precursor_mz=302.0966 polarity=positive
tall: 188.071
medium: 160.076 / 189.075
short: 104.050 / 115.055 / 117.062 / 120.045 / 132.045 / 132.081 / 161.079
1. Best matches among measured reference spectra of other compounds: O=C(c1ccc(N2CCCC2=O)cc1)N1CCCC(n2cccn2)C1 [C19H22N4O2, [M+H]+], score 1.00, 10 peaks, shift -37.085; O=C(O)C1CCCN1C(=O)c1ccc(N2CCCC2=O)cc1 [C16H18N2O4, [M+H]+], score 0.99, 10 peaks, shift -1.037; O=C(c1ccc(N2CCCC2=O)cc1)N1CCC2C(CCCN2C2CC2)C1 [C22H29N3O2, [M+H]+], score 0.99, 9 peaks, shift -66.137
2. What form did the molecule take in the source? [M+H]+
3. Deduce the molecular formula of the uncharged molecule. C15H15N3O2S
4. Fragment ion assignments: 188.071 C11H10NO2+, 160.076 C10H10NO+, 120.045 C7H6NO+
5. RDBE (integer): 10
6. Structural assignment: Cc1cnc(NC(=O)c2ccc(N3CCCC3=O)cc2)s1
7. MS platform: Bruker timsTOF Pro 2
8. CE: 40 eV
9. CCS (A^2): 173.0
